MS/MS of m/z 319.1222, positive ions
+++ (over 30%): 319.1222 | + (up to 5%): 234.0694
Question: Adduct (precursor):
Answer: [M+H]+
Question: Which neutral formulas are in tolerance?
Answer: C15H18N4O2S (-0.4 ppm), C11H21ClF2N2O4 (-2.7 ppm), C9H24Cl2N6S (-3.5 ppm); 29 CHNOPSFCl formulas within 5 ppm
Question: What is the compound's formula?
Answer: C15H18N4O2S
Question: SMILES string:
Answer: Cc1csc2c(N3CCOC(C(=O)NC4CC4)C3)ncnc12
Question: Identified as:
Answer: N-cyclopropyl-4-{7-methylthieno[3,2-d]pyrimidin-4-yl}morpholine-2-carboxamide
Question: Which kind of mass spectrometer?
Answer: Orbitrap ID-X
Question: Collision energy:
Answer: NCE 20%
